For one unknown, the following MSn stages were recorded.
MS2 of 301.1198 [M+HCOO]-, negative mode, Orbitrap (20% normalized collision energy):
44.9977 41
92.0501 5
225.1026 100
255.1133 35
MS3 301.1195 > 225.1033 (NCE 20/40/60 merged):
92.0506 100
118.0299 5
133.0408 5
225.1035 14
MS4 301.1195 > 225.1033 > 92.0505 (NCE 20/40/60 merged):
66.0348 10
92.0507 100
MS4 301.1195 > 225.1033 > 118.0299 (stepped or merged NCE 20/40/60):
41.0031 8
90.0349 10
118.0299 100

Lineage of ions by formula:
C16H17N2O4- -(C2H4O3)-> C14H13N2O- -(C8H7NO)-> C6H6N-
C16H17N2O4- -(C2H4O3)-> C14H13N2O- -(C7H9N)-> C7H4NO-
Formula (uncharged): C15H16N2O2. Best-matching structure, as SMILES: O=C(Cc1cccnc1)NC(CO)c1ccccc1.
